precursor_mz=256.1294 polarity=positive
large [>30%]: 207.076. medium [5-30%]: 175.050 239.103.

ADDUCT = [M+NH4]+
NEUTRAL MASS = 238.0954
FORMULA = C11H14N2O4
FRAGMENTS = 239.103 C11H15N2O4+; 207.076 C10H11N2O3+; 175.050 C9H7N2O2+
CLASS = Benzenoids > Benzene and substituted derivatives
GROUPS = methoxy, carbamate, benzene ring
SMILES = COC(=O)Nc1cc(NC(=O)OC)ccc1C
NAME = Obtucarbamate A
INSTRUMENT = Orbitrap ID-X
COLLISION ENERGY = NCE 20
